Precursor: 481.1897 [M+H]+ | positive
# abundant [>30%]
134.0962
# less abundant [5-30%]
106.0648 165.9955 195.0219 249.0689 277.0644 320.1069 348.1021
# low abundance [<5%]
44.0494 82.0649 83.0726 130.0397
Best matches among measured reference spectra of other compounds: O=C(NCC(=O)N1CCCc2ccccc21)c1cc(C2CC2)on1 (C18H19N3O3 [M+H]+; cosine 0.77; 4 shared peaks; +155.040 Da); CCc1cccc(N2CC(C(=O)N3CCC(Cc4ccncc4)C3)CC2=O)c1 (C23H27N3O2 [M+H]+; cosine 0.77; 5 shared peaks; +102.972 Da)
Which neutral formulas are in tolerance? C25H28N4O4S (-1.5 ppm), C12H33ClN10O4S2 (+1.7 ppm), C23H22F2N8O2 (-2.0 ppm), C25H34ClFN2S2 (-2.4 ppm), C17H29FN6O7S (+4.5 ppm); 155 CHNOPSFCl formulas within 5 ppm
Suggest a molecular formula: C25H28N4O4S
Product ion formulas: 249.0689 C12H13N2O2S+, 134.0962 C9H12N+, 106.0648 C7H8N+
Single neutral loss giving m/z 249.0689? C13H16N2O2
Any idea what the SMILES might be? CC(NC(=O)C1CCN(S(=O)(=O)c2ccc(C#N)cc2)CC1)C(=O)N1CCCc2ccccc21
Identify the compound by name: 1-(4-CYANOBENZENESULFONYL)-N-[1-OXO-1-(1,2,3,4-TETRAHYDROQUINOLIN-1-YL)PROPAN-2-YL]PIPERIDINE-4-CARBOXAMIDE
Instrument: Orbitrap ID-X
Which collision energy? NCE 15/20/60 merged
